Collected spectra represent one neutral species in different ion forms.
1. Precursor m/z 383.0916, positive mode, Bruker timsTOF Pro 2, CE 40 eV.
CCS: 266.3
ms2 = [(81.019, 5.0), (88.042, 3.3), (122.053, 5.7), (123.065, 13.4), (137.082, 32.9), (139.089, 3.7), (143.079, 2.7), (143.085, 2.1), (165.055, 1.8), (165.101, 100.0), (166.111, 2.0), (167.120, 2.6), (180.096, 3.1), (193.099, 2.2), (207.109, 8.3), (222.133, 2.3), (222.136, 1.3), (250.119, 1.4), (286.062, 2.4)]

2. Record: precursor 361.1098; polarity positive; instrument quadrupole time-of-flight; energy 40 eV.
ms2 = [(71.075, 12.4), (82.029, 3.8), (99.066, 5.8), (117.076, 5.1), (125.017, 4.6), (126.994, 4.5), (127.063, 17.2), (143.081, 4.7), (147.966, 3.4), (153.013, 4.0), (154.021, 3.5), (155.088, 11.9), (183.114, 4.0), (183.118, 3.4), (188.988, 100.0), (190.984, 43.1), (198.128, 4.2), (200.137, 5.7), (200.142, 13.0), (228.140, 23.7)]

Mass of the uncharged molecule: 360.1024 from 383.0916 as [M+Na]+; 360.1025 from 361.1098 as [M+H]+.
1. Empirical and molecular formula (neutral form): C16H22Cl2N2O3
2. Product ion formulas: from the [M+H]+ precursor, 188.988 C8H7Cl2O+, 143.081 C6H11N2O2+, 127.063 C6H9NO2+, 125.017 C7H6Cl+, 71.075 C4H9N+
3. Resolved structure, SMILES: CC(Oc1ccc(Cl)cc1Cl)C(=O)N(C)CC(=O)NC(C)(C)C
4. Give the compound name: N-[(tert-butylcarbamoyl)methyl]-2-(2,4-dichlorophenoxy)-N-methylpropanamide
